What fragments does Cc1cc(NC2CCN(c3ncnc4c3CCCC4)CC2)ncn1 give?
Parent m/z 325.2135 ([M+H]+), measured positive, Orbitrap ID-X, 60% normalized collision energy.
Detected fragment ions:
strong (>30%): 162.102
medium (5-30%): 188.118 216.149
weak (<5%): 91.054 110.071
